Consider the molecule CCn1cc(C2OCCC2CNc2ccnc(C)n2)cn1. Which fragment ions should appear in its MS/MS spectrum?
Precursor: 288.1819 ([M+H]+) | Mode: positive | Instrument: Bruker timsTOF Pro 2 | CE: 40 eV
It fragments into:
81.045/11% "C4H5N2+"
109.077/4% "C6H9N2+"
121.077/2% "C7H9N2+"
122.072/100% "C6H8N3+"
149.108/3% "C9H13N2+"
167.118/10% "C9H15N2O+"
